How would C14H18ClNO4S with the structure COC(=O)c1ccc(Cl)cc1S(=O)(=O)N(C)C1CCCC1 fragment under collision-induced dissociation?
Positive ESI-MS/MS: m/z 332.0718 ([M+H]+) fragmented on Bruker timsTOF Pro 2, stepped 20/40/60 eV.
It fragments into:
- DOMINANT: 169.005; 231.983; 232.967
- INTERMEDIATE: 111.000; 125.987; 133.064
Collision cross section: 167.1
